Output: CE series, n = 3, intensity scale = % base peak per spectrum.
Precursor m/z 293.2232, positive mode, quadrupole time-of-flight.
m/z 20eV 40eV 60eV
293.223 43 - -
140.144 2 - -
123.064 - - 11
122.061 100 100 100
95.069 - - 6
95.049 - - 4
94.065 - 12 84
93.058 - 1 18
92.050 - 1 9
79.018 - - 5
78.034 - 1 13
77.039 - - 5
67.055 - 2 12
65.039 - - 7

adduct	[M+H]+
formula	C17H28N2O2
smiles	COCCC1(CNCc2ccc(OC)nc2)CCCCC1
